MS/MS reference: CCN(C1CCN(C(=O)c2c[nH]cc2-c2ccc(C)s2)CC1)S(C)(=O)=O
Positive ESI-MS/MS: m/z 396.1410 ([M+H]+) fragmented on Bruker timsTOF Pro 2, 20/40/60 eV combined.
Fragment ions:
s (>30%): m/z 190.033 [C10H8NOS+]
m (5-30%): m/z 162.038 [C9H8NS+] 207.117 396.141 [C18H26N3O3S2+] 135.027
w (<5%): m/z 118.065 84.081 [C5H10N+] 129.058
